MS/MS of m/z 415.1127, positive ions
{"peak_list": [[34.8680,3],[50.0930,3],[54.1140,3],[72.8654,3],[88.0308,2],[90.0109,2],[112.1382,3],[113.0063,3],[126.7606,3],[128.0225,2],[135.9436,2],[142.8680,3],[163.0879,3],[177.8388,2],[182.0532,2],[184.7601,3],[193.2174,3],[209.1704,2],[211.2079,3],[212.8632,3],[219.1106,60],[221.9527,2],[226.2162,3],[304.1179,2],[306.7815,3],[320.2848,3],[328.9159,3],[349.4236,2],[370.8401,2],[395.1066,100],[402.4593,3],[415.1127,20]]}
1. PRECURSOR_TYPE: [M+Na]+
2. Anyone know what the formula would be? C16H20ClF3N4O2
3. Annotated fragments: 395.1066 C16H19ClF2N4NaO2+, 219.1106 C10H16N2NaO2+
4. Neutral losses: FH (hydrogen fluoride) to 395.1066
5. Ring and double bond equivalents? 7
6. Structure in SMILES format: CN(C)C(=O)C1CCCN1C(=O)CCNc1ncc(C(F)(F)F)cc1Cl
7. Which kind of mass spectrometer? Bruker timsTOF Pro 2
8. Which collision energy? 40 eV
9. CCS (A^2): 253.7
